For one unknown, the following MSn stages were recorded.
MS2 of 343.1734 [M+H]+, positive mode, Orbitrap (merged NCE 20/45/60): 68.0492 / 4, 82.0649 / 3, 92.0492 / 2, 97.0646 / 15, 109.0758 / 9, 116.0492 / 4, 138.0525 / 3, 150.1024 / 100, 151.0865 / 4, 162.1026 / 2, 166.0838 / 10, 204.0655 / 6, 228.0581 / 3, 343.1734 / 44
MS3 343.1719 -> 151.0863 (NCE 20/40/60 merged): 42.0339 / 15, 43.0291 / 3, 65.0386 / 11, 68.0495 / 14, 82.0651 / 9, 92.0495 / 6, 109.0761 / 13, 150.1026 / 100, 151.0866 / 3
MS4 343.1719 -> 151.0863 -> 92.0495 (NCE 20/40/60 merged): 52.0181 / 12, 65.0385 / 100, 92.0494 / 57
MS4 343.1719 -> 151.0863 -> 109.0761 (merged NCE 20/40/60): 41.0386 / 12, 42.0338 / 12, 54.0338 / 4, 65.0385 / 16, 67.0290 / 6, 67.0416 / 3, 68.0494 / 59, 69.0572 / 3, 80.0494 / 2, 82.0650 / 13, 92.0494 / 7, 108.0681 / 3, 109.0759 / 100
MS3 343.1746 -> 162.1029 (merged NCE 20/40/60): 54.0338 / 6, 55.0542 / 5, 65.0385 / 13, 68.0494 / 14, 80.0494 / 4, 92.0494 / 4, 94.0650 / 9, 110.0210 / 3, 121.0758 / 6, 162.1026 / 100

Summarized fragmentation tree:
C16H22F3N4O+ -(C7H10F3NO)-> C9H12N3+
{"formula": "C16H21F3N4O", "smiles": "Cc1nc(NC(=O)C2CCCN(CC(F)(F)F)C2)cc(C2CC2)n1"}
